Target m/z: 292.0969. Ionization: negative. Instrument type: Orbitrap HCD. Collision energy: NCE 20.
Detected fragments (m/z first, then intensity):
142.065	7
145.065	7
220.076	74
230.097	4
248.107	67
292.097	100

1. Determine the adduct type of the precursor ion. [M-H]-
2. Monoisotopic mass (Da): 293.1052
3. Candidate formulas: C13H24ClNS2 (+1.0 ppm), C7H17F2N3O7 (+2.5 ppm), C18H15NO3 (-3.5 ppm), C9H17FN5O3P (-3.8 ppm); 19 CHNOPSFCl formulas within 5 ppm
4. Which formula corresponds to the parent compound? C18H15NO3
5. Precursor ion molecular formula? C18H14NO3-
6. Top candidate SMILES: O=C(O)CCc1nc(-c2ccccc2)c(-c2ccccc2)o1
7. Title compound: oxaprozin
